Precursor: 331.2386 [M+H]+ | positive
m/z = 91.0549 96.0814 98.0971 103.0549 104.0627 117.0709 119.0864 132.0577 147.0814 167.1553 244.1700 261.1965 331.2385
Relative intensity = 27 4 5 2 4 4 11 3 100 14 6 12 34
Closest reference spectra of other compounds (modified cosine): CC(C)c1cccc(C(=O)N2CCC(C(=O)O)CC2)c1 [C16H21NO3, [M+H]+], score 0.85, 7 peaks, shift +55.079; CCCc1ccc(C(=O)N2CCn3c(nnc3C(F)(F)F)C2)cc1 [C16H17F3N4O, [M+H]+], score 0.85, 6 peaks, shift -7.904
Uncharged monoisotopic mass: 330.2307
Which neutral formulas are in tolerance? C20H30N2O2 (+1.8 ppm), C15H31ClN6 (+4.4 ppm), C13H27FN8O (+6.5 ppm); 14 CHNOPSFCl formulas within 10 ppm
Predicted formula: C20H30N2O2
Any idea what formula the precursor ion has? C20H31N2O2+
Which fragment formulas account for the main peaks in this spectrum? 167.1553 C10H19N2+; 147.0814 C10H11O+; 91.0549 C7H7+
SMILES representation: CC(C)C(=O)NCC1CCCN(C(=O)c2ccc(C(C)C)cc2)C1
Instrument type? Bruker timsTOF Pro 2
Energy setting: stepped 20/40/60 eV
CCS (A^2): 188.9
